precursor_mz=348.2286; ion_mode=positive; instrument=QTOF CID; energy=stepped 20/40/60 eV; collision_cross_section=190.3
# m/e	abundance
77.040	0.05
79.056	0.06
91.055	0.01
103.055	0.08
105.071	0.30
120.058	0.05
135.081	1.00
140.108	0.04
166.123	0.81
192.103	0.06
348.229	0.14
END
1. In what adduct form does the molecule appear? [M+H]+
2. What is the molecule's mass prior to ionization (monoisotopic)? 347.2209
3. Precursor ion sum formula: C19H30N3O3+
4. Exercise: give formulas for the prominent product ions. 192.103 C11H14NO2+, 166.123 C10H16NO+, 140.108 C8H14NO+, 135.081 C9H11O+, 105.071 C8H9+, 103.055 C8H7+, 79.056 C6H7+, 77.040 C6H5+
5. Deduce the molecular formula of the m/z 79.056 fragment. C6H7+
6. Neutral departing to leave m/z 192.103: C8H16N2O
7. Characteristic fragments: 77.040 = phenyl
8. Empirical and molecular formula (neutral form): C19H29N3O3
9. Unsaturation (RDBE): 7
10. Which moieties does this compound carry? amide, methoxy, urea, benzene ring
11. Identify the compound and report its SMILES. CNC(=O)C1CCC(NC(=O)N(C)CCc2ccccc2OC)CC1
